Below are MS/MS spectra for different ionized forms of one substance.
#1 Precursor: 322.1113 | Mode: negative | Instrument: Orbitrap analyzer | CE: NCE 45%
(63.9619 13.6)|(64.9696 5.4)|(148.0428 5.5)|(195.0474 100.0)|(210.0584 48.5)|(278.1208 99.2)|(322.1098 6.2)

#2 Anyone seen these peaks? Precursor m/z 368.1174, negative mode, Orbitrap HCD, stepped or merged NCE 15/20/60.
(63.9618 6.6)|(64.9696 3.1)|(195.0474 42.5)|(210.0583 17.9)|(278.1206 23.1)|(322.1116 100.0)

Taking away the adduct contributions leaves 323.1186 from 322.1113 as [M-H]-, 323.1192 from 368.1174 as [M+HCOO]-.
Composition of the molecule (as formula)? C16H21NO4S
Main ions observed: from the [M-H]- precursor, 278.1208 C15H20NO2S-, 210.0584 C10H12NO2S-, 195.0474 C10H11O2S-, 148.0428 C5H10NO2S-, 63.9619 O2S-
What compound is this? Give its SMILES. O=C(O)C1CCN(S(=O)(=O)c2ccc3c(c2)CCCC3)CC1
